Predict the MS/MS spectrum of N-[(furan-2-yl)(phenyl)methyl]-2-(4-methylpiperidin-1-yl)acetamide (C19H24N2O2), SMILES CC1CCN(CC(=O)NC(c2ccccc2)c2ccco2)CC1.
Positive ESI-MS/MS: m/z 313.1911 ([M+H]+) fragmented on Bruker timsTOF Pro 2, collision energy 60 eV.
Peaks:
| 质荷比 | 相对强度 |
| :-: | :-: |
| 115.0545 | 7.0 |
| 127.0548 | 37.3 |
| 128.0625 | 100.0 |
| 157.0652 | 21.2 |
